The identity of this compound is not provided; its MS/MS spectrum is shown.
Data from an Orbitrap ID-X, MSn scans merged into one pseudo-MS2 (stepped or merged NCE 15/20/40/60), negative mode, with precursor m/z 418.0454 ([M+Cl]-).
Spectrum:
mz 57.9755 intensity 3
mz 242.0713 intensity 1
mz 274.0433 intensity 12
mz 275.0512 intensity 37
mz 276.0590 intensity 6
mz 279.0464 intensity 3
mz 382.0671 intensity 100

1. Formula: C19H17N3O2S2
2. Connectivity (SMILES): CC(C)S(=O)(=O)c1ccc2nccc(Nc3ccc4scnc4c3)c2c1
